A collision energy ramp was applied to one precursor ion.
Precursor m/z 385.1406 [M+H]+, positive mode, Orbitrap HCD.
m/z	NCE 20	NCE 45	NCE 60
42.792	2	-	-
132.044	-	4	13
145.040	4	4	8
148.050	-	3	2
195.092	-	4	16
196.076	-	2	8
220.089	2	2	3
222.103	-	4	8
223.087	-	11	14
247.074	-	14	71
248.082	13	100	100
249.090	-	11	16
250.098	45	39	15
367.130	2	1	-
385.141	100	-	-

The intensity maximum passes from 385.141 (C21H17N6O2+) at low energy to 248.082 (C15H10N3O+) at high energy.
- Chemical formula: C21H16N6O2
- Candidate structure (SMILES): O=C(Nc1cccc(Cn2nc3ccccn3c2=O)c1)c1ccc2cncn2c1
